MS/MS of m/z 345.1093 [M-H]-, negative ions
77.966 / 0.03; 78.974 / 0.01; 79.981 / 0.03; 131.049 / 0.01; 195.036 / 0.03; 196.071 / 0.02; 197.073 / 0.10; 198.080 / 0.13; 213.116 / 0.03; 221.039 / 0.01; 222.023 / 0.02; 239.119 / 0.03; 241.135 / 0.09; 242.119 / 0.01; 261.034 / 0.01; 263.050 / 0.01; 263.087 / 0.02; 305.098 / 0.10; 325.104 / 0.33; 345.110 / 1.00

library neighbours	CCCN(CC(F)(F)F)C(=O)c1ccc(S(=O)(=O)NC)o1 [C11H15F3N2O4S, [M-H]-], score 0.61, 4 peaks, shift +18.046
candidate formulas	C15H20F2N2O3S (+0.9 ppm), C13H22F4N2S2 (+1.5 ppm), C15H18ClF3N4 (-1.8 ppm), C18H16F6 (+2.8 ppm); 88 CHNOPSFCl formulas within 10 ppm
formula	C15H20F2N2O3S
fragments	325.104 C15H18FN2O3S-; 305.098 C15H17N2O3S-
neutral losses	FH (hydrogen fluoride) to 325.104
smiles	CCCN(CC(F)F)C(=O)c1cc2c(c(S(N)(=O)=O)c1)CCC2
instrument	Bruker timsTOF Pro 2
collision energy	20/40/60 eV combined
ccs	180.0
